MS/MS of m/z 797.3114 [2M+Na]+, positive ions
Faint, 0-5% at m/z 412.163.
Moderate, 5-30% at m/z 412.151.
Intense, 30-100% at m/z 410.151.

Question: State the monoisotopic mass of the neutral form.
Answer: 387.1617
Question: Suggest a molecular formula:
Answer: C20H25N3O3S
Question: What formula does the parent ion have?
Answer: C40H50N6NaO6S2+
Question: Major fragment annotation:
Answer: 410.151 C20H25N3NaO3S+
Question: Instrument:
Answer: Bruker timsTOF Pro 2
Question: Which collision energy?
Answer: 40 eV
Question: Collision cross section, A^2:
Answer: 276.6
